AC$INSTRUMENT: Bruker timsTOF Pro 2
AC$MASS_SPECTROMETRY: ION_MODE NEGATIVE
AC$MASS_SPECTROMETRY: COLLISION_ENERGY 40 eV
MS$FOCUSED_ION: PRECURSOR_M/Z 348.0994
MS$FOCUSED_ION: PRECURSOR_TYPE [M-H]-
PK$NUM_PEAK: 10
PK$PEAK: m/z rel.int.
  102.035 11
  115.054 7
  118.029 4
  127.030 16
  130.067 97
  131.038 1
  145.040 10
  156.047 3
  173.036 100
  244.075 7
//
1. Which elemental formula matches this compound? C19H15N3O4
2. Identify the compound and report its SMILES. O=C(NC1(C(=O)O)Cc2ccccc2C1)c1n[nH]c(=O)c2ccccc12
3. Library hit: 2-(4-oxo-3,4-dihydrophthalazine-1-amido)-2,3-dihydro-1H-indene-2-carboxylic acid
